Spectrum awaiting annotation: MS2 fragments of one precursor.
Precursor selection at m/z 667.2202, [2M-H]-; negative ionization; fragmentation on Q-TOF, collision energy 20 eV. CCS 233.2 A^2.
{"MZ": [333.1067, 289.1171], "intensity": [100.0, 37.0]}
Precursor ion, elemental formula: C28H33F6N4O8-
Fragment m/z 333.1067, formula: C14H16F3N2O4-
State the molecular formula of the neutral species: C14H17F3N2O4
Moieties: carboxylic acid, amide, lactam, trifluoromethyl
SMILES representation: C1C=CCC1(C(=O)O)C(=O)NC1CCCN(CC(F)(F)F)C1=O
Give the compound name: 1-{[2-oxo-1-(2,2,2-trifluoroethyl)piperidin-3-yl]carbamoyl}cyclopent-3-ene-1-carboxylic acid
